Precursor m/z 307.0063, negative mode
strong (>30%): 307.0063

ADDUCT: [M-H]-
CANDIDATE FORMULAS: C6H8ClF3N4O5 (+0.1 ppm), C12H9ClN4O2S (+0.3 ppm), C10H11ClFN2O4P (+2.2 ppm), C10H10F6S2 (+2.5 ppm); 40 CHNOPSFCl formulas within 5 ppm
FORMULA: C12H9ClN4O2S
INSTRUMENT: Orbitrap ID-X
COLLISION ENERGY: NCE 20
